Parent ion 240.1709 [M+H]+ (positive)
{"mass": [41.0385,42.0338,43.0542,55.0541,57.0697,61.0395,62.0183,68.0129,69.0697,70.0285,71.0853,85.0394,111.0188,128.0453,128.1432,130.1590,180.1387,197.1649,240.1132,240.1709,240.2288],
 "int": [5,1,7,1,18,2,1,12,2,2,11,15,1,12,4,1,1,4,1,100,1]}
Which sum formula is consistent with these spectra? C12H21N3O2
Which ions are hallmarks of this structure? 57.0697 = butyl cation
Which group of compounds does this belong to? Organoheterocyclic compounds > Diazines > Pyrimidines and pyrimidine derivatives
Functional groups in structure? pyrimidine; long alkyl chain
Elucidated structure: CCCCCCCCNc1cc(=O)[nH]c(=O)[nH]1
MS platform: Orbitrap ID-X
Collision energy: NCE 20/45/60 merged
